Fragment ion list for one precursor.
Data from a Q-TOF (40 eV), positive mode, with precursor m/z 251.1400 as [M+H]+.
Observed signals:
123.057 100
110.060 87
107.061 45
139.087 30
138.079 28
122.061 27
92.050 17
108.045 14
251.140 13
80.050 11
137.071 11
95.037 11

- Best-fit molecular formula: C13H18N2O3
- Elucidated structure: COc1cnccc1CNC(=O)C1CCCOC1
